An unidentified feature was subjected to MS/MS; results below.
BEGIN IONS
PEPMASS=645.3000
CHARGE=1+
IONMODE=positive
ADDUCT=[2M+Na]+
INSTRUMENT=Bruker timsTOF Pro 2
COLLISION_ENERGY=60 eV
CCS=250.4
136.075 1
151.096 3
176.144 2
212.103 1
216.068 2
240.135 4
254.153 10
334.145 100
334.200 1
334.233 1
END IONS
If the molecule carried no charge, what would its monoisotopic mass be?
311.1555
Give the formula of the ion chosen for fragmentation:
C32H50N2NaO6S2+
State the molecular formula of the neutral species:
C16H25NO3S
Which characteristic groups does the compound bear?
amide; benzene ring
SMILES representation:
CCCN(C(=O)C(C)S(C)(=O)=O)C(CC)c1ccccc1
